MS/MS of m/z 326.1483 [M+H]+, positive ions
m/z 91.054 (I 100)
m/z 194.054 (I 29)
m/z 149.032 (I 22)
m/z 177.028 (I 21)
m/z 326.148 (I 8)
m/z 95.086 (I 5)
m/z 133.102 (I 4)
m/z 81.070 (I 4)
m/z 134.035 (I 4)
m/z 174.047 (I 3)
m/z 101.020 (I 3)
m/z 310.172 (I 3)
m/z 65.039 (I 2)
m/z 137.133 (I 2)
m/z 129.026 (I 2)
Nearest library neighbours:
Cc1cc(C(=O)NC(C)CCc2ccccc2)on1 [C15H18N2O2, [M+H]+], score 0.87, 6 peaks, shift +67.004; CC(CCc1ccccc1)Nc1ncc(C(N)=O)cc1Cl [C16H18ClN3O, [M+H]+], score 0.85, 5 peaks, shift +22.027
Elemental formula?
C16H18F3N3O
Elucidated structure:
C(C)(CCc1ccccc1)NC(=O)Cn1ccc(C(F)(F)F)n1
Which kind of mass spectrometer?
Bruker timsTOF Pro 2
Energy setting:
stepped 20/40/60 eV
CCS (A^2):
170.5
